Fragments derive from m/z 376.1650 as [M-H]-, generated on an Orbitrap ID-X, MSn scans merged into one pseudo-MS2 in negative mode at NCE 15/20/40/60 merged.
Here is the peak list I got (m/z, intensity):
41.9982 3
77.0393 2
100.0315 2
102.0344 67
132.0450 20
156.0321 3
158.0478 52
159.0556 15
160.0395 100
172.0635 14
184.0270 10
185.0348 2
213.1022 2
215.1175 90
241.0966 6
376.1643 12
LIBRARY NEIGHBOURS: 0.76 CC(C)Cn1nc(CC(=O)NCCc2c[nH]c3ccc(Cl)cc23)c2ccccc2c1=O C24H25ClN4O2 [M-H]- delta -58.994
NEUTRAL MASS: 377.1739
FORMULA: C22H23N3O3
FRAGMENTS: 215.1175 C13H15N2O-; 160.0395 C9H6NO2-; 159.0556 C9H7N2O-; 158.0478 C9H6N2O-; 132.0450 C8H6NO-
SMILES: n1c(CC(=O)NCC(=O)c2ccccc2)c2ccccc2c(=O)n1CC(C)C
NAME: EiM08-38448
